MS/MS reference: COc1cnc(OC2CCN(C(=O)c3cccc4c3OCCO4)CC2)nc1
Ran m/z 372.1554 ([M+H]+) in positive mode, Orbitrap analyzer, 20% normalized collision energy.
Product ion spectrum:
#m/z | relative abundance | label
127.0499 | 6 | C5H7N2O2+
149.0595 | 5 | C9H9O2+
163.0387 | 100 | C9H7O3+
246.1123 | 68 | C14H16NO3+
372.1548 | 6 | C19H22N3O5+
